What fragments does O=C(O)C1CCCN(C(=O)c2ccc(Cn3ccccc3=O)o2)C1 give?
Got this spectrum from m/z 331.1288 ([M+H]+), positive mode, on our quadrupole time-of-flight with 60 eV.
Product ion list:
# m/z	int
67.054	0.03
77.039	0.02
79.019	0.05
81.034	1.00
82.066	0.05
83.073	0.02
84.081	0.14
91.055	0.02
96.045	0.05
97.029	0.03
108.021	0.03
108.045	0.10
109.028	0.02
110.060	0.02
112.076	0.02
128.071	0.04
130.086	0.03
134.097	0.03
191.094	0.02
208.098	0.15
CCS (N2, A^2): 171.0
